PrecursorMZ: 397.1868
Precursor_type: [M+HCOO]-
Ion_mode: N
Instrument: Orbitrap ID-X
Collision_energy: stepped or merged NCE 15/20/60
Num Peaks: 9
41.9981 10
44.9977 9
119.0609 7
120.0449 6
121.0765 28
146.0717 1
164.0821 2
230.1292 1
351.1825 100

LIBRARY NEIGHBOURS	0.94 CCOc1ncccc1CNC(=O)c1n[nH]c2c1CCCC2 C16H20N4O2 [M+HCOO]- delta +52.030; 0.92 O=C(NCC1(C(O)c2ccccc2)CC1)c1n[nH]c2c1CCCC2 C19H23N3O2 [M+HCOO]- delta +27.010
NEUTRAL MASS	352.1899
FORMULA	C20H24N4O2
FRAGMENTS	351.1825 C20H23N4O2-; 121.0765 C7H9N2-; 120.0449 C7H6NO-; 119.0609 C7H7N2-; 41.9981 CNO-
SMILES	O=C(c1ccccc1)N1CCCC(NC(=O)c2n[nH]c3c2CCCC3)C1
